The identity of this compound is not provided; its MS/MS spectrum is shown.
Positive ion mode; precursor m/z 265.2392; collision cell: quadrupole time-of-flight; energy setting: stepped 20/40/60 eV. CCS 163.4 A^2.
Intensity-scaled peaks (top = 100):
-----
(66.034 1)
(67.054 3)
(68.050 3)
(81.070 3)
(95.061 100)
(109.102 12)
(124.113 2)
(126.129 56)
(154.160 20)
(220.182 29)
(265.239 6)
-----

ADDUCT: [M+H]+
FRAGMENTS: 220.182 C13H22N3+, 154.160 C10H20N+, 126.129 C8H16N+, 109.102 C8H13+, 95.061 C5H7N2+
FORMULA: C15H28N4
SMILES: Cc1n[nH]cc1CNCC1(N(C)C)CCCCCC1
